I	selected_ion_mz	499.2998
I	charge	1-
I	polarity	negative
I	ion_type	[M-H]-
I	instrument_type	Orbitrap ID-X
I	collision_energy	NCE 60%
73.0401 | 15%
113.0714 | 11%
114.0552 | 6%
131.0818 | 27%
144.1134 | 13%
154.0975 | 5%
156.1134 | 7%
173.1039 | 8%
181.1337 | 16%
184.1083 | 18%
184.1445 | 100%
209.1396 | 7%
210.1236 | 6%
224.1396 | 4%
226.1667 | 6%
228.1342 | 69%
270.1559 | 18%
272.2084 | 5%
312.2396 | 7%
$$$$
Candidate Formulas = C21H40N8O6 (0.0 ppm), C26H42F2N2O5 (+1.8 ppm), C22H47ClFN4O3P (+2.5 ppm); 62 CHNOPSFCl formulas within 5 ppm
Formula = C21H40N8O6
Fragments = 270.1559 C11H20N5O3-, 184.1083 C8H14N3O2-, 173.1039 C6H13N4O2-, 113.0714 C5H9N2O-, 73.0401 C2H5N2O-
Rdbe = 6
Smiles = CC(O)C(N)C(=O)NC(CCCCN)C(=O)N1CCCC1C(=O)NC(CCCN=C(N)N)C(=O)O
Name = Tuftsin
